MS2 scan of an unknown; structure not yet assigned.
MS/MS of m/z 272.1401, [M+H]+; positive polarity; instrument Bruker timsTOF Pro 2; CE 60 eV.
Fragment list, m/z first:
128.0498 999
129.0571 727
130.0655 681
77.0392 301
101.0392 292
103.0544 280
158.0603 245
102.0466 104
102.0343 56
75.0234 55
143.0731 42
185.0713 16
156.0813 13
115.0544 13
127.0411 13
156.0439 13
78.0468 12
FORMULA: C15H17N3O2
SMILES: NCC1CN(C(=O)c2cccc3ncccc23)CCO1
